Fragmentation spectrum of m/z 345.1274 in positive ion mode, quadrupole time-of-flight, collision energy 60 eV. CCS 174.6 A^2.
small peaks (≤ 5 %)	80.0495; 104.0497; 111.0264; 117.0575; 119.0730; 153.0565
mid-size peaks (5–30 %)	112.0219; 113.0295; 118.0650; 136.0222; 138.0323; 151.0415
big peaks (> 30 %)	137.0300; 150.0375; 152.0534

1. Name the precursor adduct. [M+H]+
2. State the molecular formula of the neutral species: C18H20N2O3S
3. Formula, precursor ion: C18H21N2O3S+
4. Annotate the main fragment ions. 152.0534 C8H10NS+; 150.0375 C8H8NS+; 137.0300 C7H7NS+; 136.0222 C7H6NS+; 119.0730 C8H9N+; 118.0650 C8H8N+; 113.0295 C5H7NS+; 112.0219 C5H6NS+
5. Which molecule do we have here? 4-(2-{[cyclopropyl(4-methyl-1,3-thiazol-2-yl)methyl]carbamoyl}ethyl)benzoic acid
6. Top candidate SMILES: Cc1csc(C(NC(=O)CCc2ccc(C(=O)O)cc2)C2CC2)n1
